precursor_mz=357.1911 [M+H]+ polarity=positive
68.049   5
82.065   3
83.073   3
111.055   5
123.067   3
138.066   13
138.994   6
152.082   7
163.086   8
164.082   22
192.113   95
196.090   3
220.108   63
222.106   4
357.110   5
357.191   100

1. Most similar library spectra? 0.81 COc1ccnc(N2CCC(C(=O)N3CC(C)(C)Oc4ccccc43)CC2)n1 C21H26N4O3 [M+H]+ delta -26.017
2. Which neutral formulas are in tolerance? C14H24F4N4O2 (+0.8 ppm), C18H28O7 (+0.9 ppm), C12H29FN6OS2 (+2.8 ppm), C19H24N4O3 (-2.9 ppm), C11H26ClFN8O2 (-3.7 ppm); 26 CHNOPSFCl formulas within 5 ppm
3. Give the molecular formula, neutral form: C19H24N4O3
4. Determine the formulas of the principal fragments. 220.108 C11H14N3O2+; 192.113 C10H14N3O+; 164.082 C8H10N3O+; 163.086 C9H11N2O+; 138.066 C6H8N3O+
5. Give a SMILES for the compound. COc1ccc(C)cc1NC(=O)C1CCCN(c2ccc(=O)n(C)n2)C1
6. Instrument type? Orbitrap ID-X
7. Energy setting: stepped or merged NCE 20/30/45/60
